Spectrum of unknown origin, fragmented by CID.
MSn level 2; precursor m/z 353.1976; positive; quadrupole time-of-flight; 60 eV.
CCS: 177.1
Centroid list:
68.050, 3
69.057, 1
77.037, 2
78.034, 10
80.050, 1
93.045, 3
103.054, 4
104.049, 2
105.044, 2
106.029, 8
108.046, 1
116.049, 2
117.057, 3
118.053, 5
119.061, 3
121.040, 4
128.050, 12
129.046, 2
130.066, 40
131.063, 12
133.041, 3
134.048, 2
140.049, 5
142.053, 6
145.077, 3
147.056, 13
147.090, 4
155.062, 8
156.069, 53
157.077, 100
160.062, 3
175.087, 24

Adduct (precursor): [M+H]+. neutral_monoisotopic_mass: 352.1899. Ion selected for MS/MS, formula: C20H25N4O2+. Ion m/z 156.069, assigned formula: C10H8N2+. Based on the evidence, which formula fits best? C20H24N4O2. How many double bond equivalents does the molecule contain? 11. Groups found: amide; pyridine; pyrrolidine. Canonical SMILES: O=C(c1cccnc1N1CCCC1)N1CCC(OCc2ccncc2)C1.
